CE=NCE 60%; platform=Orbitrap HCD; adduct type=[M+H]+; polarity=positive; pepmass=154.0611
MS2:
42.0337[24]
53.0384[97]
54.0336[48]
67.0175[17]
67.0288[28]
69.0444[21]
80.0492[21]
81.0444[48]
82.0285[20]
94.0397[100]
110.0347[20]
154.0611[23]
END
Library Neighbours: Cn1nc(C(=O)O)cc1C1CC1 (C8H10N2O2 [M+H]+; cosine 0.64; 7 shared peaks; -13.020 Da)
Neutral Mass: 153.0538
Formula: C6H7N3O2
Fragments: 110.0347 C4H4N3O+, 94.0397 C4H4N3+, 81.0444 C4H5N2+, 69.0444 C3H5N2+, 67.0288 C3H3N2+, 42.0337 C2H4N+
Smiles: O=C(O)c1cnn2c1NCC2
